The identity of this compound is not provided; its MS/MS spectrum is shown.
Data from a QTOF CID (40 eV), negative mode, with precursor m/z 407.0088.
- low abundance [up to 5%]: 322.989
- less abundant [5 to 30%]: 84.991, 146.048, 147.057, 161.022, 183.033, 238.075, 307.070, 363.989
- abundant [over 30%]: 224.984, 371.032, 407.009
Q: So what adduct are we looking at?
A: [M-H]-
Q: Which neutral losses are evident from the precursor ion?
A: ClH (hydrogen chloride) to 371.032
Q: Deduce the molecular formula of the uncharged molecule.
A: C15H12ClF3N2O4S
Q: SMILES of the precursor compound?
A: c1c(NS(=O)(=O)c2ccc(OC(F)(F)F)cc2)ccc(NC(C)=O)c1Cl
